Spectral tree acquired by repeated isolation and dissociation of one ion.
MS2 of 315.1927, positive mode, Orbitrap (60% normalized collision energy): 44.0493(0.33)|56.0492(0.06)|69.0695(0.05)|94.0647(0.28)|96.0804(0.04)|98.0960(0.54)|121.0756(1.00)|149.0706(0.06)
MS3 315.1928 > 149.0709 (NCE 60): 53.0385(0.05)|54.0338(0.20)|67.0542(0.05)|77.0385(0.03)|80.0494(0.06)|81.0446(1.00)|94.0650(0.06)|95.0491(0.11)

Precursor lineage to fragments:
C16H23N6O+ -(C8H14N4)-> C8H9N2O+
Adduct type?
[M+H]+
Composition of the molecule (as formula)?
C16H22N6O
Structure, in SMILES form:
O=C(C1CCc2cn[nH]c2C1)N1CCCC(Cn2ccnn2)C1
